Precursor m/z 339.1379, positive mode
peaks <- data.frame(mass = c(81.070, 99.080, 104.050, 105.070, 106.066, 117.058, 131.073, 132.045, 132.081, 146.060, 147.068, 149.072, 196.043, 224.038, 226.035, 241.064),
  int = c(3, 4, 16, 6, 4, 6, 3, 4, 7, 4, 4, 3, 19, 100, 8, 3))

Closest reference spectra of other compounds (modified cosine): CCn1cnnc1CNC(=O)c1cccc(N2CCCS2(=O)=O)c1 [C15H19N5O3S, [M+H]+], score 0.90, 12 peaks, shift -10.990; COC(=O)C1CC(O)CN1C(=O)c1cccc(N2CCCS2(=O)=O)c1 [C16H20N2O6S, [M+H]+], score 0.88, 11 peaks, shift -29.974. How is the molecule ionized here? [M+H]+. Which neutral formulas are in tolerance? C16H22N2O4S (+1.8 ppm), C17H18N6S (-2.2 ppm), C11H17F3N6O3 (-2.4 ppm); 66 CHNOPSFCl formulas within 10 ppm. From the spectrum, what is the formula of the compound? C16H22N2O4S. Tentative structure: CC(NC(=O)c1cccc(N2CCCS2(=O)=O)c1)C1CCCO1. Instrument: Bruker timsTOF Pro 2. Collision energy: 40 eV. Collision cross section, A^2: 177.9.
